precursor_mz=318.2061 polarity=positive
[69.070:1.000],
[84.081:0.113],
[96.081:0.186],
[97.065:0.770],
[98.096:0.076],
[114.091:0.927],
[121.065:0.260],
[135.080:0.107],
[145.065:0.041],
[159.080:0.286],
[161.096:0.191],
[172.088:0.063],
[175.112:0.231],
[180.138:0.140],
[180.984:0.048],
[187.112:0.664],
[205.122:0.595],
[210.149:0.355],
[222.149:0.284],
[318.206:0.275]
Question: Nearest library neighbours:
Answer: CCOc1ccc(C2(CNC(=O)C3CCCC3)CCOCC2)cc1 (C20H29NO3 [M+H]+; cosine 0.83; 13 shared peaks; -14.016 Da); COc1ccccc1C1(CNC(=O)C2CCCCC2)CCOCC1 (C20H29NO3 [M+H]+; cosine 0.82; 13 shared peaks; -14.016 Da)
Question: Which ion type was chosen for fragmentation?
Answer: [M+H]+
Question: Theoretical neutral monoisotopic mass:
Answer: 317.1991
Question: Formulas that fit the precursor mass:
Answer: C19H27NO3 (-0.9 ppm), C13H28N5O2P (+2.4 ppm), C12H24FN7O2 (+4.0 ppm); 9 CHNOPSFCl formulas within 5 ppm
Question: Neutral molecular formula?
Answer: C19H27NO3
Question: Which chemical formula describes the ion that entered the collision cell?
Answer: C19H28NO3+
Question: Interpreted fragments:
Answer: 205.122 C13H17O2+; 187.112 C13H15O+; 114.091 C6H12NO+; 97.065 C6H9O+; 69.070 C5H9+
Question: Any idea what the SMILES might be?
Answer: COc1ccccc1C1(CNC(=O)C2CCCC2)CCOCC1
Question: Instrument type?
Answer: Orbitrap ID-X
Question: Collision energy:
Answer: NCE 30%
